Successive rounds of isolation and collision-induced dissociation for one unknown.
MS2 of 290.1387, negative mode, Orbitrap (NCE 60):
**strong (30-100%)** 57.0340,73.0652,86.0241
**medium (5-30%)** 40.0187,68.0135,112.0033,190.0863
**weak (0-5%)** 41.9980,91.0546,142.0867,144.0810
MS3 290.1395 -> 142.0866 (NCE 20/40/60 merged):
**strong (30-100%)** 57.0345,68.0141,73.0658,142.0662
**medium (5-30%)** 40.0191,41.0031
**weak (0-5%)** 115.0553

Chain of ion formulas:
C16H20NO4- -(C9H8O2)-> C7H12NO2-
{"adduct": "[M-H]-", "formula": "C16H21NO4", "smiles": "CC(C)(C)OC(=O)N1CC(c2ccccc2)CC1C(=O)O"}
